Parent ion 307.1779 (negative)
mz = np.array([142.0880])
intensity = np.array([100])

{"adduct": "[M-H]-", "candidate_formulas": "C15H24N4O3 (+1.1 ppm), C13H29N2O4P (-4.3 ppm), C14H28O7 (+5.4 ppm); 16 CHNOPSFCl formulas within 10 ppm", "formula": "C15H24N4O3", "fragments": "142.0880 C7H12NO2-", "name": "1-{[(3-ethyl-1-methyl-1H-pyrazol-4-yl)methyl]carbamoyl}-5-methylpiperidine-3-carboxylic acid", "smiles": "CCc1nn(C)cc1CNC(=O)N1CC(C)CC(C(=O)O)C1", "instrument": "Bruker timsTOF Pro 2", "collision_energy": "60 eV", "ccs": "173.7"}
